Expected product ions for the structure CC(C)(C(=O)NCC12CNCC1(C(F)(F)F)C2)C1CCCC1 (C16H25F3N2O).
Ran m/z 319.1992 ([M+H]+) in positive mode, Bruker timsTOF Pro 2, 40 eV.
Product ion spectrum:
 mass/charge    Rel. Int.          ion
======================================
      69.071           21        C5H9+
     111.118          100       C8H15+
     144.062            3     C7H8F2N+
     156.139            2     C9H18NO+
     164.069           26     C7H9F3N+
     181.096            2   C7H12F3N2+
Ion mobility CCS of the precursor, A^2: 171.7
